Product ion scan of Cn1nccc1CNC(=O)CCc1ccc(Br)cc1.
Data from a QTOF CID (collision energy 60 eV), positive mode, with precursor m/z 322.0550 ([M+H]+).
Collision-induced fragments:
Product m/z	68.0498	83.0605	90.0464	95.0606	104.0622	110.0714	168.9657
intensity	4.0	6.8	4.6	100.0	9.5	2.2	10.7
Ion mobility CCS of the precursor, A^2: 157.2
